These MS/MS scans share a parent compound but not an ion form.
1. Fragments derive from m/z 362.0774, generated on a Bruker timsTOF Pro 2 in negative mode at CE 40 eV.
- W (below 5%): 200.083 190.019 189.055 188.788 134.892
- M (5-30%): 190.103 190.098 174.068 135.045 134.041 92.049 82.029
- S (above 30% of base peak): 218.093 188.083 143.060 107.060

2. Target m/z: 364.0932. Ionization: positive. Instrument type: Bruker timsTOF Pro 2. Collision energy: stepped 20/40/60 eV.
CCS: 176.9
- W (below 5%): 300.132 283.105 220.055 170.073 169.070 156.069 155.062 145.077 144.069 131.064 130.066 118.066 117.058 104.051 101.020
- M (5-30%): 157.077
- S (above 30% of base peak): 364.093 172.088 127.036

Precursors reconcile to 363.0847 from 362.0774 as [M-H]-, 363.0859 from 364.0932 as [M+H]+.
1. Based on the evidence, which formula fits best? C17H15F2N3O2S
2. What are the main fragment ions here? from the [M-H]- precursor, 143.060 C9H7N2-
3. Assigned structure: O=S(=O)(Cc1ccc(F)cc1F)NCc1ccccc1-n1ccnc1
